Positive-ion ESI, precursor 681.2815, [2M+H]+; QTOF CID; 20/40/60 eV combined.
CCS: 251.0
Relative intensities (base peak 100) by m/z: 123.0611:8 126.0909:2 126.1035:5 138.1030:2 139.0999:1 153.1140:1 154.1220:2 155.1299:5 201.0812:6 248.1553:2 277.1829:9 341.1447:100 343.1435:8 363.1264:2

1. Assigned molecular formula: C15H21FN4O2S
2. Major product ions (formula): 155.1299 C7H15N4+; 126.1035 C6H12N3+
3. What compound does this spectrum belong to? 1-(3-fluoro-4-methylphenyl)-N-{[4-methyl-5-(propan-2-yl)-4H-1,2,4-triazol-3-yl]methyl}methanesulfonamide
4. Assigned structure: Cc1ccc(CS(=O)(=O)NCc2nnc(C(C)C)n2C)cc1F
